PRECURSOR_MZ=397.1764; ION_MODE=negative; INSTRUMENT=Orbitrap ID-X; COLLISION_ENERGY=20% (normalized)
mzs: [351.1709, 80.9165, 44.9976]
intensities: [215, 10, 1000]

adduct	[M+HCOO]-
formula	C21H24N2O3
fragments	351.1709 C21H23N2O3-
smiles	COc1ccc(N2CC(CNC(=O)c3ccc(C)c(C)c3)CC2=O)cc1
